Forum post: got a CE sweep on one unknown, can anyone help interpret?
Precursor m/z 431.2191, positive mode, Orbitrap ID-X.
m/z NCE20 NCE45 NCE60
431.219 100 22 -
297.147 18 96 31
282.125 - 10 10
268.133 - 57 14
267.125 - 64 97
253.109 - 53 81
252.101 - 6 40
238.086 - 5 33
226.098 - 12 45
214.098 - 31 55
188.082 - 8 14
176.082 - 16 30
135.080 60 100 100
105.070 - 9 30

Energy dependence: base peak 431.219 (C24H27N6O2+) at low CE -> 135.080 (C9H11O+) at high CE.
Note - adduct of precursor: [M+H]+. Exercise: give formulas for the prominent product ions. 297.147 C15H17N6O+; 226.098 C13H12N3O+; 188.082 C10H10N3O+; 176.082 C9H10N3O+; 135.080 C9H11O+; 105.070 C8H9+. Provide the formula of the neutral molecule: C24H26N6O2. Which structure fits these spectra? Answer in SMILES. COc1ccc(C(C)Nc2nnc(-c3ccc(-n4cnc(C)c4)c(OC)n3)cc2C)cc1. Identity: A beta 42-IN-2.
